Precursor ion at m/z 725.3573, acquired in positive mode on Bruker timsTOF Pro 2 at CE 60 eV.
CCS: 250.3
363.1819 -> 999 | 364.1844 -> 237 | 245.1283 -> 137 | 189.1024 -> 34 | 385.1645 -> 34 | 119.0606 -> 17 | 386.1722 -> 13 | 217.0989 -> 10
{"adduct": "[2M+H]+", "formula": "C21H22N4O2", "smiles": "Cc1cc(NC(=O)CCn2cnc3ccccc32)ccc1N1CCCC1=O"}
